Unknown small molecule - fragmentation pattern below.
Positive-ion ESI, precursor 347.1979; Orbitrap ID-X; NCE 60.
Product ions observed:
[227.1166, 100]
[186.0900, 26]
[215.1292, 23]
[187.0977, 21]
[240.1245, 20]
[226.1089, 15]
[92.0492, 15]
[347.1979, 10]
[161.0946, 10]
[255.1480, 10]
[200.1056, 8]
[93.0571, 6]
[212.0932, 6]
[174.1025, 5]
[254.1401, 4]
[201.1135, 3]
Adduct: [M+H]+. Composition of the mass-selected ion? C20H23N6+. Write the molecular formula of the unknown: C20H22N6. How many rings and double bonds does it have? 13. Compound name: 8,10-dimethyl-2-propyl-N-(pyridin-3-ylmethyl)pyrido[2',3':3,4]pyrazolo[1,5-a]pyrimidin-4-amine. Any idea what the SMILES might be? CCCc1cc(NCc2cccnc2)n2nc3nc(C)cc(C)c3c2n1.
